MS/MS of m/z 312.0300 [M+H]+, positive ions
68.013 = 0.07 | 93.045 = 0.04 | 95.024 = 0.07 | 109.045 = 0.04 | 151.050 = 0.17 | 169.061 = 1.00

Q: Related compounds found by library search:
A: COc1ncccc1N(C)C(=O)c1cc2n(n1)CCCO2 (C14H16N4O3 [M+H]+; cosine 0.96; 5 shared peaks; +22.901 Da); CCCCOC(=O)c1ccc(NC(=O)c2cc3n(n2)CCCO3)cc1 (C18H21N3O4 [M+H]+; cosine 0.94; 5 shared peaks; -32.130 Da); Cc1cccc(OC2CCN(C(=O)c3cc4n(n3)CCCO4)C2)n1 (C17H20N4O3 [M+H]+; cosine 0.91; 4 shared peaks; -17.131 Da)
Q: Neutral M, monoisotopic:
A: 311.0228
Q: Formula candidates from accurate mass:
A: C13H11Cl2N3O2 (-0.3 ppm), C6H12F3N3O4S2 (+1.9 ppm), C7H12ClF2NO8 (+2.5 ppm); 37 CHNOPSFCl formulas within 5 ppm
Q: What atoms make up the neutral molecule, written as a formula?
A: C13H11Cl2N3O2
Q: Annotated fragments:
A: 151.050 C7H7N2O2+, 95.024 C4H3N2O+, 93.045 C5H5N2+
Q: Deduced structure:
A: O=C(Nc1ccc(Cl)cc1Cl)c1cc2n(n1)CCCO2
Q: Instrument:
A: Orbitrap ID-X
Q: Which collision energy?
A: NCE 60
